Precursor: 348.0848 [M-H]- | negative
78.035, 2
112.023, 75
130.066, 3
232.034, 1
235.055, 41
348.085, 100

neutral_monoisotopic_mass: 349.0919. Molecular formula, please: C16H19N3O2S2. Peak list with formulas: 235.055 C11H11N2O2S-; 112.023 C5H6NS-. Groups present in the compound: nitrile; sulfonamide; benzene ring; thiazole. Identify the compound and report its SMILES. Cc1nc(C(C)(C)NS(=O)(=O)Cc2cccc(C#N)c2)sc1C. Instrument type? Bruker timsTOF Pro 2. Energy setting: 20 eV. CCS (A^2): 183.2.
